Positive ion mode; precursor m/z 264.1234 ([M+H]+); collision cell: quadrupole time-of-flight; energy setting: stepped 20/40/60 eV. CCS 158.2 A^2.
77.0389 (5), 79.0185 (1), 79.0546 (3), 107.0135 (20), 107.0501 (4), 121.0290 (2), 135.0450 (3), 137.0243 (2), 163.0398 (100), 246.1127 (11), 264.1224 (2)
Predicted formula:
C14H17NO4
Formula, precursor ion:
C14H18NO4+
Substructure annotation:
amide; alcohol; benzene ring
Enter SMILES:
CC1(O)CC(NC(=O)c2cccc3c2OCCO3)C1
